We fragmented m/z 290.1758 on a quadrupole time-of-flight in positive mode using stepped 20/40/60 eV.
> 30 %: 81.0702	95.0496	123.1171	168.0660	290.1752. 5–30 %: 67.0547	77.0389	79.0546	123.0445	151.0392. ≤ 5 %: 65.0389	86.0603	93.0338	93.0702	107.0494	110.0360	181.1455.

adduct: [M+H]+
precursor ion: C17H24NO3+
fragments: 168.0660 C8H10NO3+; 123.1171 C9H15+; 95.0496 C6H7O+; 81.0702 C6H9+; 77.0389 C6H5+
diagnostic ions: 77.0389 = phenyl
formula: C17H23NO3
rdbe: 7
smiles: C(Oc1ccccc1O)C(=O)NC(C)C1CC2CCC1C2
